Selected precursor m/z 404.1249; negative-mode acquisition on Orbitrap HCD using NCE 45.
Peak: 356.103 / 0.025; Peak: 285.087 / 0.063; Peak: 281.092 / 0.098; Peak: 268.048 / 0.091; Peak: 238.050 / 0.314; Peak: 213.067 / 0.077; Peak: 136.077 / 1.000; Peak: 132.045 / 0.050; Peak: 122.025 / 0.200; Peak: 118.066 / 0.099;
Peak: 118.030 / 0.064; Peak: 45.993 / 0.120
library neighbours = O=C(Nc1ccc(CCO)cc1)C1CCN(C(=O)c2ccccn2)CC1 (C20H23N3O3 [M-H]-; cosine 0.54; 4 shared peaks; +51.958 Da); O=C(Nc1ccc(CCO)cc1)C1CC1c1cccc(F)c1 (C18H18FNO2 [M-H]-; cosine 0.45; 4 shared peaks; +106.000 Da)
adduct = [M-H]-
candidate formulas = C22H19N3O5 (-0.7 ppm), C25H24ClNS (+0.9 ppm), C15H30ClFNO4PS (+4.0 ppm), C25H18F3NO (-4.6 ppm); 75 CHNOPSFCl formulas within 5 ppm
formula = C22H19N3O5
fragments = 281.092 C16H13N2O3-, 268.048 C14H8N2O4-, 238.050 C14H8NO3-, 213.067 C12H9N2O2-, 136.077 C8H10NO-, 122.025 C6H4NO2-, 118.066 C8H8N-, 45.993 NO2-
class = Benzene and substituted derivatives / Anilides
smiles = O=C(Nc1ccccc1C(=O)Nc1ccc(CCO)cc1)c1ccc([N+](=O)[O-])cc1
